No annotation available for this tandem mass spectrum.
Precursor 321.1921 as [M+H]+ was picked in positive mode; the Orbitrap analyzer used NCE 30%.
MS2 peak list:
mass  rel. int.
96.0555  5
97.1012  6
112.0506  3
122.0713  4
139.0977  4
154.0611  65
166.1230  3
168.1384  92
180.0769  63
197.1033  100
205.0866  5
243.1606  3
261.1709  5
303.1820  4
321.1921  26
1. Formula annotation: C16H24N4O3
2. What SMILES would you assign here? C(=O)(OC)c1nccc(NCCNC(=O)CC2CCCCC2)n1
